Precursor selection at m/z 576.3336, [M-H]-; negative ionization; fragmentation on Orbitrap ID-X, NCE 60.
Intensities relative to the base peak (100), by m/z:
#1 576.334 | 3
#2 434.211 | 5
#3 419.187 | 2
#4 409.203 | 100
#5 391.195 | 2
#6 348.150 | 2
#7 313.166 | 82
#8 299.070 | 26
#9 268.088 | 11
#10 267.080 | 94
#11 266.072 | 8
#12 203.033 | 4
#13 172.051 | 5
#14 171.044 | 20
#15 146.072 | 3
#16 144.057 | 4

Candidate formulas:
C30H50F3NO4S (-0.7 ppm), C23H50F3N7O2S2 (-1.9 ppm), C33H52FNO2S2 (-2.6 ppm), C33H44FN5O3 (-3.4 ppm); 103 CHNOPSFCl formulas within 5 ppm
Top-ranked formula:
C33H44FN5O3
Classification:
Benzenoids > Benzene and substituted derivatives > Benzoic acids and derivatives
Q: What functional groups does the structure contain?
amide; alcohol; tertiary amine; benzene ring; piperidine; imidazole; aryl fluoride
What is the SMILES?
CC(C)NC(=O)C1CCC(n2c(NC(=O)c3ccc(F)cc3)nc3ccc(CN4CCC(C(C)(C)O)CC4)cc32)CC1
Identify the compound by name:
Belizatinib
